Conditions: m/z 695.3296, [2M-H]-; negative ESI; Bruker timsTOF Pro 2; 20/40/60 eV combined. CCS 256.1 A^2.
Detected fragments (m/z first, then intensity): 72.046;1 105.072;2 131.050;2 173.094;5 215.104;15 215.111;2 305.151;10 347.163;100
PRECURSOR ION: C36H47N4O10-
FRAGMENTS: 347.163 C18H23N2O5-, 305.151 C16H21N2O4-, 215.104 C9H15N2O4-
FORMULA: C18H24N2O5
GROUPS: carboxylic acid, amide, benzene ring, morpholine
SMILES: CC(=O)N(CC(=O)O)CC1CN(C(=O)Cc2ccccc2C)CCO1
NAME: 2-[N-({4-[2-(2-methylphenyl)acetyl]morpholin-2-yl}methyl)acetamido]acetic acid
